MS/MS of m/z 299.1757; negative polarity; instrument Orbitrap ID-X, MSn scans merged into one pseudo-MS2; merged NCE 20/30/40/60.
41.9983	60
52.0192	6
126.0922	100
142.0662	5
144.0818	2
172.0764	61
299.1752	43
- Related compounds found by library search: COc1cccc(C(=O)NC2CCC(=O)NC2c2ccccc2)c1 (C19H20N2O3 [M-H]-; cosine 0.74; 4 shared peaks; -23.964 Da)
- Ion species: [M-H]-
- Formula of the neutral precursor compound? C18H24N2O2
- Identify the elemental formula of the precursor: C18H23N2O2-
- Major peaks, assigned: 172.0764 C11H10NO-; 142.0662 C10H8N-; 126.0922 C7H12NO-; 52.0192 C3H2N-; 41.9983 CNO-
- Structure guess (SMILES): Cc1ccc(N2CC(NC(=O)C3CCCCC3)CC2=O)cc1
